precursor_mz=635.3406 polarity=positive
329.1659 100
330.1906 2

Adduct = [2M+Na]+
Neutral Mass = 306.1755
Formula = C14H24F2N2O3
Instrument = Bruker timsTOF Pro 2
Collision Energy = stepped 20/40/60 eV
Ccs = 247.9
